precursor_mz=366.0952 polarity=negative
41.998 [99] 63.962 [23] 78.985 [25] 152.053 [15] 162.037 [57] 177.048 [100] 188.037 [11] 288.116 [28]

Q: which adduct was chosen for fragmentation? [M-H]-
Formula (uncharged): C16H21N3O3S2
Assign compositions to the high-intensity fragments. 41.998 CNO-
Groups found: amide, sulfonamide, benzene ring, piperidine, thiazole
Q: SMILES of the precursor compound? Cc1cc(C)c2sc(NC(=O)C3CCCCN3S(C)(=O)=O)nc2c1
Instrument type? Orbitrap ID-X
Energy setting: NCE 60
